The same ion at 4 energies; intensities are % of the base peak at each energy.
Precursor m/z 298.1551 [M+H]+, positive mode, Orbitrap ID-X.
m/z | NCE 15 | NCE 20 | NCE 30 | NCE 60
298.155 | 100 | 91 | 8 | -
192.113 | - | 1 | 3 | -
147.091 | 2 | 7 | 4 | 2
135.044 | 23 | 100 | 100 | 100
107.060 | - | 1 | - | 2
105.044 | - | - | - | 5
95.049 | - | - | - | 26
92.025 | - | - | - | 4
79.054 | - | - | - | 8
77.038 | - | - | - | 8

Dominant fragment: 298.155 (C17H20N3O2+) at low energy, 135.044 (C8H7O2+) at high energy.
{"fragments": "135.044 C8H7O2+; 95.049 C6H7O+", "formula": "C17H19N3O2", "smiles": "COc1ccccc1C(=O)NC1CCN(c2ccccn2)C1"}
